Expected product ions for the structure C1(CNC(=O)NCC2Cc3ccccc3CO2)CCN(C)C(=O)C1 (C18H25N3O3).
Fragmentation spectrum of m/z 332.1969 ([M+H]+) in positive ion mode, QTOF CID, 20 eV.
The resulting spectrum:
{126.092, 8} C7H12NO+; {143.118, 100} C7H15N2O+; {146.097, 4} C10H12N+
{164.107, 32} C10H14NO+; {169.098, 12} C8H13N2O2+; {332.197, 25} C18H26N3O3+
